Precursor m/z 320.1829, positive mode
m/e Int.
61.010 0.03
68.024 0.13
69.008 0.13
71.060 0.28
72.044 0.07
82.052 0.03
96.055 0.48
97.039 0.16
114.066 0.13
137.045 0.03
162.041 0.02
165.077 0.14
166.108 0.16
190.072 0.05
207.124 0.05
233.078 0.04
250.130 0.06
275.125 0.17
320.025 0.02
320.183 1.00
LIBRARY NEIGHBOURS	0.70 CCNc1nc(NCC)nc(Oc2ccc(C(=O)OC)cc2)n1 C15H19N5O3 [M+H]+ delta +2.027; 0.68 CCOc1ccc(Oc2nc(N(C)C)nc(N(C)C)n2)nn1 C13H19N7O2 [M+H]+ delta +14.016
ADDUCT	[M+H]+
CANDIDATE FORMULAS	C14H21N7O2 (-0.2 ppm), C11H25ClF3N5 (+1.8 ppm), C9H21F4N7O (+3.9 ppm), C13H25F4NO3 (-4.5 ppm); 11 CHNOPSFCl formulas within 5 ppm
FORMULA	C14H21N7O2
SMILES	CCCOc1ccc(Oc2nc(NCC)nc(N(C)C)n2)nn1
NAME	4-N-ethyl-2-N,2-N-dimethyl-6-(6-propoxypyridazin-3-yl)oxy-1,3,5-triazine-2,4-diamine
INSTRUMENT	Orbitrap ID-X
COLLISION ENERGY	merged NCE 20/45/60
